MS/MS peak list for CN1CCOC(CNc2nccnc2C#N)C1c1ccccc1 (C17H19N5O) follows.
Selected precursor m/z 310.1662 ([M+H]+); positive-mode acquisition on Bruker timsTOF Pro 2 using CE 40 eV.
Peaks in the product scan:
79.029 130 C4H3N2+
91.054 68 C7H7+
99.068 65
106.040 77 C5H4N3+
133.051 999 C6H5N4+
178.123 62 C11H16NO+
190.123 75 C12H16NO+
Collision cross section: 172.4
